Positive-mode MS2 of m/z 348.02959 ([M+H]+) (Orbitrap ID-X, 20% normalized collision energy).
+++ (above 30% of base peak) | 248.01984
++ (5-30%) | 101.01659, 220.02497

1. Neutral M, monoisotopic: 347.0221
2. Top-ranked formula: C15H13N3OS3
3. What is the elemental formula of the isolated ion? C15H14N3OS3+
4. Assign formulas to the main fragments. 248.01984 C12H10NOS2+; 220.02497 C11H10NS2+; 101.01659 C3H5N2S+
5. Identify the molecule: 2-{[4-(4-methylphenyl)-1,3-thiazol-2-yl]sulfanyl}-N-(1,3-thiazol-2-yl)acetamide
6. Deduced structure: Cc1ccc(-c2csc(SCC(=O)Nc3nccs3)n2)cc1
